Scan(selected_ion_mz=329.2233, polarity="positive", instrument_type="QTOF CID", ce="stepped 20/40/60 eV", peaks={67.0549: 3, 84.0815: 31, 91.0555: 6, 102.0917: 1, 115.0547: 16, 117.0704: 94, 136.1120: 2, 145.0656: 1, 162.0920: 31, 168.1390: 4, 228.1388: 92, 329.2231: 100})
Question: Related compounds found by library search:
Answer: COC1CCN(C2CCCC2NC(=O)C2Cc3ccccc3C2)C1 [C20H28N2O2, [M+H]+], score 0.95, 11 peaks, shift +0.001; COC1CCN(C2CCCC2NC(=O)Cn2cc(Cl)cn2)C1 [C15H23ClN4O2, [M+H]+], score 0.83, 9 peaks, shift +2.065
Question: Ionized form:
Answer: [M+H-CH3OH]+
Question: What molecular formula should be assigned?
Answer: C21H32N2O3
Question: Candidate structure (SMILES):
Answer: c1(C(C)(C)NC(=O)CC2(N3CCOCC3)CCCC2)ccccc1OC
